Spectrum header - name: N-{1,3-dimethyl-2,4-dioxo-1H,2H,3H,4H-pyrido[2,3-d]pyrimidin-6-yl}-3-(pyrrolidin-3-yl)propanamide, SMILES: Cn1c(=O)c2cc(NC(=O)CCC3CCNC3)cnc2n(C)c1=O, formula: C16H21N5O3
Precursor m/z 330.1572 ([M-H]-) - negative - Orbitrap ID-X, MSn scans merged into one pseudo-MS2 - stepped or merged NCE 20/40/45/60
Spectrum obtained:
STRONG (above 30% of base peak): 330.157 [C16H20N5O3-] 205.073 [C9H9N4O2-] 190.050 [C8H6N4O2-]
MEDIUM (5-30%): 217.037 [C9H5N4O3-] 160.015 145.066 133.028 132.020
